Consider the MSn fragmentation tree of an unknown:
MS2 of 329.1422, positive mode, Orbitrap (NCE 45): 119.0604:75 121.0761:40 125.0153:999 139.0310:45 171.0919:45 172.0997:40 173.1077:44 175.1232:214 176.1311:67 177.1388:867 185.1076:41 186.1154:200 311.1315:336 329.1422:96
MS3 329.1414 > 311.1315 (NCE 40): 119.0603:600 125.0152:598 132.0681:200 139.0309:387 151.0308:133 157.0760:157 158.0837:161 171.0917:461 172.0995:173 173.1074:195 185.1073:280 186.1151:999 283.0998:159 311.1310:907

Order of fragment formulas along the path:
C19H22ClN2O+ -(H2O)-> C19H20ClN2+
{"adduct": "[M+H]+", "formula": "C19H21ClN2O", "smiles": "O=C(Cc1ccc(Cl)cc1)Nc1ccccc1N1CCCCC1", "name": "2-(4-chlorophenyl)-N-(2-piperidin-1-ylphenyl)acetamide"}
